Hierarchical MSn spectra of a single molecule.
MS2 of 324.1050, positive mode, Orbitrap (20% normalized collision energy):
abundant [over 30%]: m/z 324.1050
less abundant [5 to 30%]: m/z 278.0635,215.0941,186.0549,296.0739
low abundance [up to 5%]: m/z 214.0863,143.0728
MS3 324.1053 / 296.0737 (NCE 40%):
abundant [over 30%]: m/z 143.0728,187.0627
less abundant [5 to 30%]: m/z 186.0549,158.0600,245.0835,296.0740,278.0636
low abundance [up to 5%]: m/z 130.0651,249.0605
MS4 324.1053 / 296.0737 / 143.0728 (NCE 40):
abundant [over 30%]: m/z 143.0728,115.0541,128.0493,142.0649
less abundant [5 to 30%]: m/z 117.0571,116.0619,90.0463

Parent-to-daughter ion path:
C19H18NO2S+, minus C2H4 gives C17H14NO2S+, minus C7H5O2S gives C10H9N+
Adduct	[M+H]+
Formula	C19H17NO2S
Smiles	CCOC(=O)c1cc2ccccc2nc1CSc1ccccc1
